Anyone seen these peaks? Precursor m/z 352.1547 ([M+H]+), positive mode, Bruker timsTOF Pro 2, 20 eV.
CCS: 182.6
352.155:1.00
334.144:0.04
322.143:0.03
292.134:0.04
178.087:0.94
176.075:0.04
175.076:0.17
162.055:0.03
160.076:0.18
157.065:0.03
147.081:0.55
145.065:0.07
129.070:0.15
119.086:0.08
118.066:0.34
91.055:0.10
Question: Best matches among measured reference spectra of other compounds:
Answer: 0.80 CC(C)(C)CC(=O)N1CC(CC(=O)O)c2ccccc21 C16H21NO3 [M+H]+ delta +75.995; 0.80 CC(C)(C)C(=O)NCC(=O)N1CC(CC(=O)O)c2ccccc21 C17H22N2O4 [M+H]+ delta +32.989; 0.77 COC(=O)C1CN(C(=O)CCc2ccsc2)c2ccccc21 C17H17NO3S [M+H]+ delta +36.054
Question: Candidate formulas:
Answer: C21H21NO4 (+1.0 ppm), C15H23F2NO6 (-5.5 ppm), C14H26FN3O2S2 (+6.8 ppm), C21H22ClN3 (-8.0 ppm), C17H17N7O2 (+8.7 ppm); 58 CHNOPSFCl formulas within 10 ppm
Question: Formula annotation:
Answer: C21H21NO4
Question: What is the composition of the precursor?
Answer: C21H22NO4+
Question: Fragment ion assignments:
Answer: 178.087 C10H12NO2+; 147.081 C10H11O+; 118.066 C8H8N+
Question: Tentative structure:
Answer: O=C(O)CC1CN(C(=O)C2COCC2c2ccccc2)c2ccccc21
